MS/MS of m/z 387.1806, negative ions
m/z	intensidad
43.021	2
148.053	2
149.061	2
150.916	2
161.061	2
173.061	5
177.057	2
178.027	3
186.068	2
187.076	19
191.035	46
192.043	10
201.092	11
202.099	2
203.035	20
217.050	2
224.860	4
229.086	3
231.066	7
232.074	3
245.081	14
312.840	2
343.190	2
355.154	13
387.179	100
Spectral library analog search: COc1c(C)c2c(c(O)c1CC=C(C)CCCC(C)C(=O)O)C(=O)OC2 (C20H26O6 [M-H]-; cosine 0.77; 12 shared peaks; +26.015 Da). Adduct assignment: [M-H]-. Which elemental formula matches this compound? C22H28O6. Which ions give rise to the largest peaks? 355.154 C21H23O5-; 245.081 C14H13O4-; 201.092 C13H13O2-; 191.035 C10H7O4-; 187.076 C12H11O2-. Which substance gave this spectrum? Mycophenolic acid IV. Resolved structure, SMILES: c12c(O)c(CC=C(C)CCC=C(C)CCC(=O)O)c(OC)c(C)c1COC2=O. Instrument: Orbitrap ID-X. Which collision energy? merged NCE 20/45/60.
